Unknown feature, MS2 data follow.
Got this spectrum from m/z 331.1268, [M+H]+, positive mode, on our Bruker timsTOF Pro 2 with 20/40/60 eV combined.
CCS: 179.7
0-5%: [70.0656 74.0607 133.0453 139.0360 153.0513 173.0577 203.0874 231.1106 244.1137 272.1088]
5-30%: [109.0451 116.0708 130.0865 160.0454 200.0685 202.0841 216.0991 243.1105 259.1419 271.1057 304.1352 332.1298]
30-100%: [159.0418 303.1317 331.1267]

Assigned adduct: [M+H]+. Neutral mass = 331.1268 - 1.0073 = 330.1195 Da.
There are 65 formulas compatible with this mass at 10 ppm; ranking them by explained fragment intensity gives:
C15H17F3N2O3 +1.2 ppm, 91%
C13H14N8O3 +1.9 ppm, 85%
C10H23FN4O3S2 -0.1 ppm, 84%
C10H23N2O8P +1.0 ppm, 84%
The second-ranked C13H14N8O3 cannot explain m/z 109.0451, whereas C15H17F3N2O3 assigns it as C7H6F+.
We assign C15H17F3N2O3, which fits the MS/MS peaks best (+1.2 ppm; RDBE = 7).
Main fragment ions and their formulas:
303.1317 C14H18F3N2O2+, loss of carbon monoxide (CO)
271.1057 C13H14F3N2O+, loss of acetic acid (C2H4O2)
259.1419 C13H18F3N2+, loss of C2O3
243.1105 C12H14F3N2+, loss of C3H4O3
202.0841 C10H11F3N+, loss of C5H7NO3
159.0418 C8H6F3+, loss of C7H12N2O3
130.0865 C6H12NO2+, loss of C9H6F3NO
116.0708 C5H10NO2+, loss of C10H8F3NO
109.0451 C7H6F+, loss of C8H12F2N2O3
The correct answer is 3-(3-oxo-4-{[4-(trifluoromethyl)phenyl]methyl}piperazin-1-yl)propanoic acid, C15H17F3N2O3, SMILES C(=O)(O)CCN1CCN(Cc2ccc(C(F)(F)F)cc2)C(=O)C1.
